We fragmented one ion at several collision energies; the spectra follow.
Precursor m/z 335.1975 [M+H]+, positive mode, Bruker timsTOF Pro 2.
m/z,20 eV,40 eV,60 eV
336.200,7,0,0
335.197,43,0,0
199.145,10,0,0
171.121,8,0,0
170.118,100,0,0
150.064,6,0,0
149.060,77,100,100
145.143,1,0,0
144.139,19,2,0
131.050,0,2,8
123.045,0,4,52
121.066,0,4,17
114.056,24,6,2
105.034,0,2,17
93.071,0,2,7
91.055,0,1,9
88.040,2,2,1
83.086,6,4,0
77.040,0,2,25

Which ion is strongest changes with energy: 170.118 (C9H16NO2+) at the low end, 149.060 (C9H9O2+) at the high end.
{"fragments": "170.118 C9H16NO2+, 149.060 C9H9O2+, 144.139 C8H18NO+, 123.045 C7H7O2+, 121.066 C8H9O+, 114.056 C5H8NO2+, 105.034 C7H5O+, 77.040 C6H5+", "formula": "C18H26N2O4", "smiles": "CC(C)CC1COCCN1C(=O)NCc1ccc2c(c1)OCCO2", "name": "N-[(2,3-dihydro-1,4-benzodioxin-6-yl)methyl]-3-(2-methylpropyl)morpholine-4-carboxamide"}
